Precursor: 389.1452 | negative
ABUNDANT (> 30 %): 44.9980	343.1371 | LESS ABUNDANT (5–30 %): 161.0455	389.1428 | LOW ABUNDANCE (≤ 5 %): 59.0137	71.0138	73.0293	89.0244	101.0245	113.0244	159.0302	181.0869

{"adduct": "[M+HCOO]-", "neutral_mass": "344.1471", "candidate_formulas": "C16H24O8 (-0.4 ppm), C17H28O3S2 (-2.9 ppm), C15H28ClF2O2P (-3.9 ppm); 32 CHNOPSFCl formulas within 5 ppm", "formula": "C16H24O8", "diagnostic_ions": "113.0244 = hexuronic-acid or hexose ring fragment", "class": "Organooxygen compounds / Carbohydrates and carbohydrate conjugates", "smiles": "COc1ccc(C(O)C(C)OC2OC(CO)C(O)C(O)C2O)cc1", "name": "(-)-erythro-Anethole glycol 2-glucoside", "instrument": "Orbitrap ID-X", "collision_energy": "NCE 15%"}
